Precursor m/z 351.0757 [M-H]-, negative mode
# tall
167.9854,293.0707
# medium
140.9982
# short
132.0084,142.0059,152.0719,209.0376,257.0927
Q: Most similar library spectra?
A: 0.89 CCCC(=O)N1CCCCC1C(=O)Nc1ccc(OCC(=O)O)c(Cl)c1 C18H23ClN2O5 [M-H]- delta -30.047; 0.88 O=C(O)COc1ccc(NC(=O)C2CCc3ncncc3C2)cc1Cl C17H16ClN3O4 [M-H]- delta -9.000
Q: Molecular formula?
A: C16H17ClN2O5
Q: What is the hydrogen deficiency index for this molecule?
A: 9
Q: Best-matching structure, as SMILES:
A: Cc1noc(C)c1C(C)C(=O)Nc1ccc(OCC(=O)O)c(Cl)c1
Q: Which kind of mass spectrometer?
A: Bruker timsTOF Pro 2
Q: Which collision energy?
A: 40 eV
Q: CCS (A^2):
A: 179.8
